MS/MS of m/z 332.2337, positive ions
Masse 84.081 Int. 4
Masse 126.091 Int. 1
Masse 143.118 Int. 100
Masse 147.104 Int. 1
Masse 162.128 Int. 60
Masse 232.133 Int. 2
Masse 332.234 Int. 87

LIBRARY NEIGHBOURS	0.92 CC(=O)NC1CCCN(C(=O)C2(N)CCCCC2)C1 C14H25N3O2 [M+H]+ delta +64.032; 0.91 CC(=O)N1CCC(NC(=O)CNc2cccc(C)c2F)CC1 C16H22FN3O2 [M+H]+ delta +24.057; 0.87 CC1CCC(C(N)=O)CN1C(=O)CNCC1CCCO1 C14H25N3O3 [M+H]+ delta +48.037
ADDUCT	[M+H]+
NEUTRAL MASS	331.2260
FORMULA	C19H29N3O2
FRAGMENTS	162.128 C11H16N+; 143.118 C7H15N2O+; 84.081 C5H10N+
SMILES	CCc1ccc(CC)c(NCC(=O)N2CCCC(NC(C)=O)C2)c1
INSTRUMENT	Bruker timsTOF Pro 2
COLLISION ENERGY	20 eV
CCS	183.8
